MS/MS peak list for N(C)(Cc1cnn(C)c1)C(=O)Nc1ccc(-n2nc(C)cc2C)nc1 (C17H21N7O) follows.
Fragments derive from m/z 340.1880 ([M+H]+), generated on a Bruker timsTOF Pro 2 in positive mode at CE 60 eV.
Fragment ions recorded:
peaks = {76.018: (9, "C5H2N+"), 91.029: (27, "C5H3N2+"), 95.061: (9, "C5H7N2+"), 119.025: (100, "C6H3N2O+"), 131.061: 16, 133.040: (13, "C7H5N2O+"), 144.069: 6, 147.056: (19, "C8H7N2O+"), 157.041: 12, 158.048: 18, 159.046: 19, 171.056: 92, 172.064: 81, 174.067: 60, 183.043: 14, 185.072: 6, 188.083: 6, 198.067: (9, "C11H8N3O+"), 199.064: (7, "C10H7N4O+"), 215.094: (54, "C11H11N4O+")}
